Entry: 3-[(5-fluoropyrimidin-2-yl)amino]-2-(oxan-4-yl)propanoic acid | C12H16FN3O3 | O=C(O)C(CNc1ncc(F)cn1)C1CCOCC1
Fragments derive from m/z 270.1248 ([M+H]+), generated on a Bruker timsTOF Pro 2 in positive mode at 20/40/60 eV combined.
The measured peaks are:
126.047, 999 C5H5FN3+
252.115, 119 C12H15FN3O2+
99.036, 99 C4H4FN2+
97.020, 79 C4H2FN2+
